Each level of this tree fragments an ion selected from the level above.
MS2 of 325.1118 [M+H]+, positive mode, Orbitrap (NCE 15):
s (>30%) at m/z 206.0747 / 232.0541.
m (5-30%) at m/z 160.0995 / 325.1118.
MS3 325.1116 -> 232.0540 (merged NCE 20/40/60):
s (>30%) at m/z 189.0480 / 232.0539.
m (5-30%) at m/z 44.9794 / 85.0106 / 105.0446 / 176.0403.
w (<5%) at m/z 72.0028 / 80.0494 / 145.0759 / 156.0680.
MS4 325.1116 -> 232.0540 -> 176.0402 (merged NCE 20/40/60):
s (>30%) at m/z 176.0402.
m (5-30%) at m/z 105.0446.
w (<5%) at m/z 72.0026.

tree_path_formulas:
C17H17N4OS+ -(C6H7N)-> C11H10N3OS+ -(C2H2NO)-> C9H8N2S+
1. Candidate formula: C17H16N4OS
2. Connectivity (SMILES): C(Cc1csc(-c2ccccn2)n1)NC(=O)Nc1ccccc1
